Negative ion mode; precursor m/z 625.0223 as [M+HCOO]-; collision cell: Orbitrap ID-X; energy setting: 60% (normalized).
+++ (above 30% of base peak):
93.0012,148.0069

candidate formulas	C22H16Cl2F2N8OS2 (+1.3 ppm), C23H18Cl2F4N2O5S (-1.5 ppm), C15H12F3N10O8PS (-1.6 ppm), C28H10F2N6O3S2 (+2.9 ppm), C12H19ClF5N8O5PS2 (-4.3 ppm); 487 CHNOPSFCl formulas within 5 ppm
formula	C23H18Cl2F4N2O5S
precursor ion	C24H19Cl2F4N2O7S-
fragments	148.0069 C4H6NO3S-, 93.0012 C2H5O2S-
name	Sarolaner
smiles	CS(=O)(=O)CC(=O)N1CC2(C1)OCc1cc(C3=NOC(c4cc(Cl)c(F)c(Cl)c4)(C(F)(F)F)C3)ccc12
